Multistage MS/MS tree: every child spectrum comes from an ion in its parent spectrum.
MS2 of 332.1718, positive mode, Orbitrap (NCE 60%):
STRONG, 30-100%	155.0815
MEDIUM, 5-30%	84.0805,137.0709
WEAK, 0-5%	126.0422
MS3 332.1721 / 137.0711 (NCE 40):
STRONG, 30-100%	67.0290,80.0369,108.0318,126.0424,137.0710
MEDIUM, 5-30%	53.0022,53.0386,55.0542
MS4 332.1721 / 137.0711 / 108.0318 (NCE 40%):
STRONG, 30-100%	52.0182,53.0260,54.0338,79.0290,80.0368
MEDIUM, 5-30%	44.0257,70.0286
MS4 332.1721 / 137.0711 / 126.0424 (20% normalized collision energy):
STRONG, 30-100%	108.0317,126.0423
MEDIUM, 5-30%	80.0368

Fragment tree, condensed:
C16H22N5O3+, minus C9H13N3O2 gives C7H9N2O+, minus C2H5 gives C5H4N2O+
Q: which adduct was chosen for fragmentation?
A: [M+H]+
Q: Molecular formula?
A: C16H21N5O3
Q: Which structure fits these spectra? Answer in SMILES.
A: CCCc1cc(C(=O)N2CCC(n3cc(C(=O)O)cn3)CC2)n[nH]1
